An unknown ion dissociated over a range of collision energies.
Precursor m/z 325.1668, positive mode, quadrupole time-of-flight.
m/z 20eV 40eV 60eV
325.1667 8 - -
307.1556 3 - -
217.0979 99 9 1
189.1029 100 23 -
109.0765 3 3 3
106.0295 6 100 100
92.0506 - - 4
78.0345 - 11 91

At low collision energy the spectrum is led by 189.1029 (C11H13N2O+); at high energy, 106.0295 (C6H4NO+) takes over.
ADDUCT	[M+H]+
FRAGMENTS	217.0979 C12H13N2O2+, 189.1029 C11H13N2O+, 106.0295 C6H4NO+, 78.0345 C5H4N+
FORMULA	C18H20N4O2
SMILES	N1(C(=O)c2cccnc2)CCCCC1C(=O)Nc1ncccc1C
